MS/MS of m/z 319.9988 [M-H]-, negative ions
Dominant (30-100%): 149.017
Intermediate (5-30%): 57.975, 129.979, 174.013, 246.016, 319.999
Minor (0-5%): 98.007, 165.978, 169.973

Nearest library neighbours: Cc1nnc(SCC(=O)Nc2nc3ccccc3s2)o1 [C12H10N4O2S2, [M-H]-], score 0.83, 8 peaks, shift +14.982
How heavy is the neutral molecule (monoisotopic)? 321.0064
Suggest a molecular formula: C13H11N3OS3
Major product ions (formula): 149.017 C7H5N2S-, 129.979 C4H4NS2-, 98.007 C4H4NS-, 57.975 CNS-
Which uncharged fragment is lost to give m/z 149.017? C6H5NOS2
Suggested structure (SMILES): s1cc(C)nc1SCC(=O)Nc1nc2ccccc2s1
MS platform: Orbitrap ID-X
CE: stepped or merged NCE 20/30/60
